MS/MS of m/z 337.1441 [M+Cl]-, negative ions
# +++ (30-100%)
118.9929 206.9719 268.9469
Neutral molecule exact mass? 302.1743
Write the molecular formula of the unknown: C16H22N4O2
Precursor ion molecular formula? C16H22ClN4O2-
Which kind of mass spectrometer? Orbitrap ID-X
Which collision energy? stepped or merged NCE 15/20/60
